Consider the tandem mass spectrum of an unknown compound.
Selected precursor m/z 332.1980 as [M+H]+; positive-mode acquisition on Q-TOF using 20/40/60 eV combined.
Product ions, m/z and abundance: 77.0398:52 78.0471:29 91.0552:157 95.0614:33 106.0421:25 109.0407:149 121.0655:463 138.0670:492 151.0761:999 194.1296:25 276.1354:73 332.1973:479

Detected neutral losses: C4H8 (butene) to 276.1354
Formula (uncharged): C18H25N3O3
What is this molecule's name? N-tert-butyl-N-[(2,4-dimethoxyphenyl)methyl]-1-methyl-1H-pyrazole-5-carboxamide
Molecular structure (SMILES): COc1ccc(CN(C(=O)c2ccnn2C)C(C)(C)C)c(OC)c1
